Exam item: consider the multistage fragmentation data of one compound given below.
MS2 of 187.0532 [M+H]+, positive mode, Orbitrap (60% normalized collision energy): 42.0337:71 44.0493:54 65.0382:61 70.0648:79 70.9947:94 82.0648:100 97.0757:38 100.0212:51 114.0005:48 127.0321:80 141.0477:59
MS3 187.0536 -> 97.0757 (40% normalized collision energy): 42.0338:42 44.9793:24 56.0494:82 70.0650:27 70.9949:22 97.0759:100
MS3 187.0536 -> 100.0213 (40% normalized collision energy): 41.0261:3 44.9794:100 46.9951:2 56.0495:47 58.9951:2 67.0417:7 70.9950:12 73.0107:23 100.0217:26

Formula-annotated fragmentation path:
C7H11N2O2S+ -(C3H5NO2)-> C4H6NS+
Molecular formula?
C7H10N2O2S
Best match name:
2-(dimethylamino)-2-(1,3-thiazol-4-yl)acetic acid
Report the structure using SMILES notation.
CN(C)C(C(=O)O)c1cscn1
